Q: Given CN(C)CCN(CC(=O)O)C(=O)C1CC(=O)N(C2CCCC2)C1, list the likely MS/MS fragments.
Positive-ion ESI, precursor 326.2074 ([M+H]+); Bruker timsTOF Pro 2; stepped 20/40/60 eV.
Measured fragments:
84.045 3 C4H6NO+
86.060 3 C4H8NO+
98.096 2 C6H12N+
102.055 7 C4H8NO2+
130.050 6 C5H8NO3+
140.071 6 C7H10NO2+
152.107 4 C9H14NO+
156.066 100 C7H10NO3+
253.156 3 C13H21N2O3+
281.150 70 C14H21N2O4+
326.208 47 C16H28N3O4+
Ion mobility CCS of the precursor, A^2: 177.5
